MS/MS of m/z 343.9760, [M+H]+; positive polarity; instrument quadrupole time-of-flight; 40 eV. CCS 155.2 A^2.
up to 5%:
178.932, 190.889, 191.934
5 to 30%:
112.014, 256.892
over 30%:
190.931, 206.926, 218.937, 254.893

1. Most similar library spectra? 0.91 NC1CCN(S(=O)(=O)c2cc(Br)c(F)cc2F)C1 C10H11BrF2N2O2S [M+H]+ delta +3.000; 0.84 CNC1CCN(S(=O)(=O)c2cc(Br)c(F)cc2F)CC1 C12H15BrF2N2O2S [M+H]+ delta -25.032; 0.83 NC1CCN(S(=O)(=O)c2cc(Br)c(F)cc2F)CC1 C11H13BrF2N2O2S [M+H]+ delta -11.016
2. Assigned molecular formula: C10H12BrF2NO3S
3. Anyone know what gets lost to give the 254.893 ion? C4H11NO
4. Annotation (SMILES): CC(CO)N(C)S(=O)(=O)c1ccc(F)c(Br)c1F
